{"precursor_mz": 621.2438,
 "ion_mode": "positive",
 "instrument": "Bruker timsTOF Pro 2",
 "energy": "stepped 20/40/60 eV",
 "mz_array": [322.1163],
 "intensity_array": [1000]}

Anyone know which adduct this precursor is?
[2M+Na]+
MolecularFormula:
C16H17N3O3
Which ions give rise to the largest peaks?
322.1163 C16H17N3NaO3+
